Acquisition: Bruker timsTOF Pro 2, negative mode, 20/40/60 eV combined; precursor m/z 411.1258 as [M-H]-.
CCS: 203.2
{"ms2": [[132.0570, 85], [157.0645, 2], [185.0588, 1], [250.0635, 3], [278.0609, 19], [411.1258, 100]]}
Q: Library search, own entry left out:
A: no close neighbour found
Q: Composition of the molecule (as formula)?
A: C19H20N6O3S
Q: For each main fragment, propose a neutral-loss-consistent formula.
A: 278.0609 C12H12N3O3S-, 132.0570 C7H6N3-
Q: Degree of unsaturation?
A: 13
Q: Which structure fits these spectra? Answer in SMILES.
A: C(C)n1c(CCC(=O)Nc2nc3ccccc3[nH]2)nc2cc(S(N)(=O)=O)ccc21
Q: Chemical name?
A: N-(1H-1,3-benzodiazol-2-yl)-3-(1-ethyl-5-sulfamoyl-1H-1,3-benzodiazol-2-yl)propanamide
